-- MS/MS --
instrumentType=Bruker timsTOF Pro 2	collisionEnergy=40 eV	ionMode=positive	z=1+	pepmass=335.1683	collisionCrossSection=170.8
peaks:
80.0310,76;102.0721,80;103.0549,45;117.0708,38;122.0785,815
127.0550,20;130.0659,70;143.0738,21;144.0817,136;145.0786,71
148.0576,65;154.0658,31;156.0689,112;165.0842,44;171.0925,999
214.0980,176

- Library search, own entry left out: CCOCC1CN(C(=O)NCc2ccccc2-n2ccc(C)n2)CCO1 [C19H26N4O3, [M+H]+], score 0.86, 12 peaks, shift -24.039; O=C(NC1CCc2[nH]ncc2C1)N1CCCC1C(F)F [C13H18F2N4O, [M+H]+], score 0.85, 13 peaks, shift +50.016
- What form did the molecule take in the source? [M+H]+
- neutral_monoisotopic_mass: 334.1605
- Neutral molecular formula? C17H20F2N4O
- Peak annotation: 214.0980 C12H12N3O+, 171.0925 C8H12FN2O+, 122.0785 C5H10F2N+
- Report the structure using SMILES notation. CC(NC(=O)N1CCCC1C(F)F)c1cccc(-n2cccn2)c1
